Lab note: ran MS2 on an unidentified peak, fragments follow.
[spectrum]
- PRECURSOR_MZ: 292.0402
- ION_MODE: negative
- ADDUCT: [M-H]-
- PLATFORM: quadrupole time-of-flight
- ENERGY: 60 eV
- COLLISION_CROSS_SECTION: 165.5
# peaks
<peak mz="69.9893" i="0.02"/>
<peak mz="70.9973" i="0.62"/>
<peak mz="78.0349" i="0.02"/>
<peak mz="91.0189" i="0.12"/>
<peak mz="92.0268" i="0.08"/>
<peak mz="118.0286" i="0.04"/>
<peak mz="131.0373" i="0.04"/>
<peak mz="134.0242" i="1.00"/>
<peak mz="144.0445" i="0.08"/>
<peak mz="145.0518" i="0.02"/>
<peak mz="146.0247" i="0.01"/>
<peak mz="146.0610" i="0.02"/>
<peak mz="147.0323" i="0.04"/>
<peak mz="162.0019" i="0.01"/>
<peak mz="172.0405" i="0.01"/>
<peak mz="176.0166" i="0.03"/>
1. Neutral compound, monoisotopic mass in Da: 293.0470
2. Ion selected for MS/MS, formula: C12H10N3O4S-
3. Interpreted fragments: 147.0323 C8H5NO2-, 134.0242 C7H4NO2-, 91.0189 C6H3O-
4. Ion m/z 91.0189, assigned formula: C6H3O-
5. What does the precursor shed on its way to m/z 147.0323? C4H5N2O2S
6. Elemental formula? C12H11N3O4S
7. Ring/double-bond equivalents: 9
8. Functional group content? carboxylic acid, amide, benzene ring
9. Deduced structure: Cc1nnsc1C(=O)Nc1cccc(OCC(=O)O)c1
